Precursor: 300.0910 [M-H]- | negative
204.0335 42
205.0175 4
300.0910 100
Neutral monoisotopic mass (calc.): 301.0982
Which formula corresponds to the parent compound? C16H16ClN3O
MS2 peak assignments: 204.0335 C10H7ClN3-
RDBE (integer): 10
Which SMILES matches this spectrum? O=C(Nc1cnc(-c2cccc(Cl)c2)nc1)C1CCCC1
MS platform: Orbitrap ID-X
Energy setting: NCE 20/60 merged
